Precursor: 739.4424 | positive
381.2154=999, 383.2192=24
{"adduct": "[2M+Na]+", "formula": "C21H30N2O3", "instrument": "Bruker timsTOF Pro 2", "collision_energy": "60 eV", "ccs": "260.0"}
